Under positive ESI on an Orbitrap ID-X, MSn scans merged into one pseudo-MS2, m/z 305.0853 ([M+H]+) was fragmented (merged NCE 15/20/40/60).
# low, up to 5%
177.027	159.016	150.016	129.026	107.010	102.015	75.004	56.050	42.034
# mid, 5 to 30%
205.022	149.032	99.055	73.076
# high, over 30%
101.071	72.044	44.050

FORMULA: C11H11F3N4O3
FRAGMENTS: 101.071 C4H9N2O+, 72.044 C3H6NO+, 44.050 C2H6N+
SMILES: O=C1CN(C(=O)Nc2cc(C(F)(F)F)c[nH]c2=O)CCN1
